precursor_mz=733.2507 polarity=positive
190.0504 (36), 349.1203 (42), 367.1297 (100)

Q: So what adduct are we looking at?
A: [2M+H]+
Q: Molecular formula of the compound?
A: C20H18N2O5
Q: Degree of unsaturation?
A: 13
Q: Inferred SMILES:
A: c1ccc(C(=O)N2CCc3cccc(C(=O)O)c3C2)c2c1NC(=O)C(C)O2
Q: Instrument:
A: Bruker timsTOF Pro 2
Q: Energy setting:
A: 40 eV
Q: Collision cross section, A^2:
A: 257.7
